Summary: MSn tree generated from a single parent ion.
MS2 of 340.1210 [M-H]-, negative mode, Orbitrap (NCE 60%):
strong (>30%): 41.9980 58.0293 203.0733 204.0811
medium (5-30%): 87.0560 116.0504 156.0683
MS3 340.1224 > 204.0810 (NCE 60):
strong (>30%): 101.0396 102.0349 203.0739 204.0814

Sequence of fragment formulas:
C19H19ClN3O- -(C4H9ClN2O)-> C15H10N-
{"formula": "C19H20ClN3O", "smiles": "c12ccccc1[nH]cc2C(CNCCC(N)=O)c1ccccc1Cl"}
